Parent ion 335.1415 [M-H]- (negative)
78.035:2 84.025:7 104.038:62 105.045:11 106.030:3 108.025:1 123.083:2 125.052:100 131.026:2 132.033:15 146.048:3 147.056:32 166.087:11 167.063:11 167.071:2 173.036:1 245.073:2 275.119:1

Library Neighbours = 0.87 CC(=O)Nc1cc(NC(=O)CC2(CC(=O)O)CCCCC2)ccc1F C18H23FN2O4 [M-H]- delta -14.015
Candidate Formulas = C17H21FN2O4 (+0.7 ppm), C13H20N8OS (+2.1 ppm), C17H24N2O3S (-5.9 ppm), C8H20F4N8S (+5.9 ppm); 50 CHNOPSFCl formulas within 10 ppm
Formula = C17H21FN2O4
Fragments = 167.063 C8H8FN2O-, 166.087 C9H12NO2-, 147.056 C8H7N2O-, 132.033 C7H4N2O-, 125.052 C6H6FN2-, 105.045 C6H5N2-, 104.038 C6H4N2-
Rdbe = 8
Smiles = CC(=O)Nc1cc(NC(=O)CC2(C(=O)O)CCCCC2)ccc1F
Instrument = Bruker timsTOF Pro 2
Collision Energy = 60 eV
Ccs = 181.7
